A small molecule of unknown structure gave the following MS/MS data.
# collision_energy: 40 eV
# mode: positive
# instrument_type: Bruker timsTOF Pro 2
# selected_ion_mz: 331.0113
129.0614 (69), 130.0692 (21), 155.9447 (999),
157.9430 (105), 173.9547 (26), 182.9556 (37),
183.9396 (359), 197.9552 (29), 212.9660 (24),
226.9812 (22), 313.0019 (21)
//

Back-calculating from [M+H]+, 331.0113 - 1.0073 yields a neutral mass of 330.0040 Da.
Allowing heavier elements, C12H15BrN2O2S fits at +0.8 ppm (RDBE 6).
Main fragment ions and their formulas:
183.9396 C6H3BrNO+, loss of C6H13NOS
182.9556 C6H4BrN2+, loss of C6H12O2S
155.9447 C5H3BrN+, loss of C7H13NO2S
129.0614 C6H11NS+, loss of C6H5BrNO2
Assigned: 4-(3-bromopyridine-2-carbonyl)-6-methyl-1lambda4,4-thiazepan-1-one / C12H15BrN2O2S / CC1CN(C(=O)c2ncccc2Br)CCS(=O)C1
